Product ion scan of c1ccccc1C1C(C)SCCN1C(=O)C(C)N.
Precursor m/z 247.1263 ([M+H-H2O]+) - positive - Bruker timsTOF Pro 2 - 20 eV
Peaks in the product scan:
#m/e,Relative intensity %
70.065,13
88.021,27
117.073,7
118.077,6
143.085,5
160.113,100
189.055,6
202.068,3
247.123,23
CCS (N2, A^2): 154.3
